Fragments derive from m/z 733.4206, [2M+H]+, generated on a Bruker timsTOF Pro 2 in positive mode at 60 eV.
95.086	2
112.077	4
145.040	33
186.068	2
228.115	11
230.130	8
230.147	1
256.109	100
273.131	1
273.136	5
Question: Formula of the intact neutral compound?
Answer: C21H26N4O2
Question: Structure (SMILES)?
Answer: O=C(NCCC1=CCCC1)N1CCC(c2nc(-c3ccccc3)no2)CC1
